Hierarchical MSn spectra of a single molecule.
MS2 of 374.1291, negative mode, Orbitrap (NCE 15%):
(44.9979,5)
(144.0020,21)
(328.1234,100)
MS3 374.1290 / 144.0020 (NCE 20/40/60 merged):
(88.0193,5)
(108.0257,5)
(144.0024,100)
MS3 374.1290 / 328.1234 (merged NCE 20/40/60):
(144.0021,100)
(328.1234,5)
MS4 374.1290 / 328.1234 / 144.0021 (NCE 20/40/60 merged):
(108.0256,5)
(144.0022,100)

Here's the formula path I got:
C16H22ClFN3O4-, minus C10H18N2O4 gives C6H4ClFN-
C16H22ClFN3O4-, minus CH2O2 gives C15H20ClFN3O2-, minus C9H16N2O2 gives C6H4ClFN-
1. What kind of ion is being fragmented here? [M+HCOO]-
2. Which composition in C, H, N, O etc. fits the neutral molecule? C15H21ClFN3O2
3. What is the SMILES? C1CN(CCOC)CC1CNC(=O)Nc1ccc(F)c(Cl)c1
